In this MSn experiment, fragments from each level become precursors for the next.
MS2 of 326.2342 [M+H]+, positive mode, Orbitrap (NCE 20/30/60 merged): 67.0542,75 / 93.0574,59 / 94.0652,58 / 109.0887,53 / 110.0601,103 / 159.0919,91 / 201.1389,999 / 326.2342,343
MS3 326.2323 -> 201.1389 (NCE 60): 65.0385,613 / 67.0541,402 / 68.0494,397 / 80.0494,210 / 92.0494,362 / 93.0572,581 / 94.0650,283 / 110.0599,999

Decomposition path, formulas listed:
C19H28N5+ -(C6H11N3)-> C13H17N2+
Q: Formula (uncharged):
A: C19H27N5
Q: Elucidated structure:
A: C1C2CCC(CC1n1cc(C(C)(C)C)nn1)N2Cc1ccccn1
